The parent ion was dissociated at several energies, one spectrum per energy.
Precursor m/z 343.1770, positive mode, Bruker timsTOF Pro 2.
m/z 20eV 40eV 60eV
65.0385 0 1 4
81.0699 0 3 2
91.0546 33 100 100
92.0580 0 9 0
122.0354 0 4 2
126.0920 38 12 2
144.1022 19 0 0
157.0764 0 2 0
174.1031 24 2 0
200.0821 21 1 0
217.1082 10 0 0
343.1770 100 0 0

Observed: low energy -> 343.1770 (C18H23N4O3+) base peak; high energy -> 91.0546 (C7H7+) base peak.
- Ion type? [M+H]+
- Empirical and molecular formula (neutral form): C18H22N4O3
- Structural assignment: O=C(Nc1cnn(Cc2ccccc2)c1)NC1CCC(C(=O)O)CC1
